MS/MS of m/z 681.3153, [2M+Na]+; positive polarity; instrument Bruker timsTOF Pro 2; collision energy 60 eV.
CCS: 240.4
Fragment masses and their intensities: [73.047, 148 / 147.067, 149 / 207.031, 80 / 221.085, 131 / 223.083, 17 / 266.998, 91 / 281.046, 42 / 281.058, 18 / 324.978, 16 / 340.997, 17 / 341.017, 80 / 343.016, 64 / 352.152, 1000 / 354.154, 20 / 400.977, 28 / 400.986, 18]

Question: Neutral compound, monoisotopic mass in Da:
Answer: 329.1627
Question: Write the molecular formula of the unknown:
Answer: C19H23NO4
Question: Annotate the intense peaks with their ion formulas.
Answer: 352.152 C19H23NNaO4+, 221.085 C15H11NO+
Question: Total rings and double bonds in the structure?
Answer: 9
Question: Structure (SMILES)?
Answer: COc1ccc(CCC(=O)N2CCOCC2c2ccc(C)o2)cc1
